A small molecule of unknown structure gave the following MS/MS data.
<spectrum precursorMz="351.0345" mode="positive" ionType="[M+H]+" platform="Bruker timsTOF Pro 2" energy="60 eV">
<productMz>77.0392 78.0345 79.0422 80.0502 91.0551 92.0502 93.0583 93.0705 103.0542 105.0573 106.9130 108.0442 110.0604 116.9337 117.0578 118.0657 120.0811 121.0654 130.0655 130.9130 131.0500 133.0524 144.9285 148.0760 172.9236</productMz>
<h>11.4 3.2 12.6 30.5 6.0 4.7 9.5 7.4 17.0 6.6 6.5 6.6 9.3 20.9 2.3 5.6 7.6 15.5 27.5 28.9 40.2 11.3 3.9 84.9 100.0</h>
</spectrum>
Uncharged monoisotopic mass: 350.0266
Parent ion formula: C15H16BrN2O3+
Base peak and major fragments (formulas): 172.9236 C5H2BrO2+, 148.0760 C9H10NO+, 131.0500 C9H7O+, 130.0655 C9H8N+, 121.0654 C8H9O+, 116.9337 C3H2Br+, 103.0542 C8H7+, 80.0502 C5H6N+
Peak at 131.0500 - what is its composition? C9H7O+
What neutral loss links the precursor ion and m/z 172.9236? C10H14N2O
Formula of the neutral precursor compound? C15H15BrN2O3
Determine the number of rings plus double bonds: 9
What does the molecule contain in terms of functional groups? amide; pyridine; furan; aryl bromide
What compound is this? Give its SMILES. CN(C(=O)c1ccoc1Br)C1CCOC1c1cccnc1
